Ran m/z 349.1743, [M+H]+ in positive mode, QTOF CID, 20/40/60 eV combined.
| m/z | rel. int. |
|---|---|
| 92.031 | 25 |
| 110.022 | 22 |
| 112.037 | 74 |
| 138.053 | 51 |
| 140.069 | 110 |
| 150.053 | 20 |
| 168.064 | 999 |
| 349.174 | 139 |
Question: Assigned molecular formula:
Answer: C16H23F3N2O3
Question: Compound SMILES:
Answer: O=C(NC1C2CCOC2C12CCC2)C1COCCN1CC(F)(F)F
